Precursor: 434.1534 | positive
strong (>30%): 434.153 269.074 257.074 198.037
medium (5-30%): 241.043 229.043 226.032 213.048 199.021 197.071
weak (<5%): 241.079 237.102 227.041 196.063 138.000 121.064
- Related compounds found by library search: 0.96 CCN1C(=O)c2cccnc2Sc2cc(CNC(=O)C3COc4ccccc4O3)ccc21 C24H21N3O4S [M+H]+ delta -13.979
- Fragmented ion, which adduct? [M+H]+
- Which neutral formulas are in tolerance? C24H23N3O3S (+0.3 ppm), C32H19NO (-1.2 ppm), C19H23F4N3O2S (+3.3 ppm), C15H31NO9S2 (+4.8 ppm); 97 CHNOPSFCl formulas within 5 ppm
- Candidate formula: C24H23N3O3S
- Parent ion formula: C24H24N3O3S+
- How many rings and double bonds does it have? 15
- Anyone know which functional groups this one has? amide, lactam, benzene ring, pyridine
- 2D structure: c1cc(C)cc(OCC(=O)NCc2ccc3c(c2)Sc2ncccc2C(=O)N3CC)c1
- Common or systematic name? N-[(6-ETHYL-5-OXO-5,6-DIHYDROPYRIDO[2,3-B][1,5]BENZOTHIAZEPIN-9-YL)METHYL]-2-(3-METHYLPHENOXY)ACETAMIDE
- Instrument: Orbitrap ID-X
- Which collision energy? merged NCE 20/30/60
